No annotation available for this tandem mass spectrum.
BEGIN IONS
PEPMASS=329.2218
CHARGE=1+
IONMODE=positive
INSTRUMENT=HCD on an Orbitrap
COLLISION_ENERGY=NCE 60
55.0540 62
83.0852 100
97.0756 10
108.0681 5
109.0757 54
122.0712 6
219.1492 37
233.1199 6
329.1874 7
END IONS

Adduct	[M+H]+
Formula	C20H28N2O2
Smiles	C1CCCCC1C(=O)Nc1ccc(NC(=O)C2CCCCC2)cc1
